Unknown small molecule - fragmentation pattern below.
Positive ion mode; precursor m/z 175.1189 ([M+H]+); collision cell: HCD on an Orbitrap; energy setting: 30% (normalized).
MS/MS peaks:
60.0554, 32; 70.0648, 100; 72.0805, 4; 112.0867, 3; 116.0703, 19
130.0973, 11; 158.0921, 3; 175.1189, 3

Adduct [M+H]+ -> M = 175.1189 - 1.0073 = 174.1116 Da
Only C6H14N4O2 satisfies the 5 ppm criterion, deviating by -0.3 ppm (RDBE 2).
Interpreting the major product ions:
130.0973 C5H12N3O+, loss of CH3NO
116.0703 C5H10NO2+, loss of CH5N3
112.0867 C5H10N3+, loss of CH5NO2
72.0805 C4H10N+, loss of C2H5N3O2
70.0648 C4H8N+, loss of C2H7N3O2
60.0554 CH6N3+, loss of C5H9NO2
Which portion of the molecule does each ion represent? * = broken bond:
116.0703 *CCCC(N)C(=O)O
72.0805 *CCCC(*)N
70.0648 *CCCC(*)N
60.0554 *N=C(N)N
What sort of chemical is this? Organic acids and derivatives > Carboxylic acids and derivatives > Amino acids, peptides, and analogues
What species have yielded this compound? Caenorhabditis elegans, Streptomyces clavuligerus, Pinus ponderosa, Phaseolus vulgaris, among others
We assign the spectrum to Arginine, formula C6H14N4O2, SMILES NC(N)=NCCCC(N)C(=O)O.
Stereoisomers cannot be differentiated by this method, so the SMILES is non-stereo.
